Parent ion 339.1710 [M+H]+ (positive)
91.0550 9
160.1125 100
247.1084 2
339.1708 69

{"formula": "C20H22N2O3", "rdbe": "11", "smiles": "O=C(O)c1ccc(CNC(=O)C2CCCN2Cc2ccccc2)cc1", "instrument": "Bruker timsTOF Pro 2", "collision_energy": "20 eV", "ccs": "185.9"}
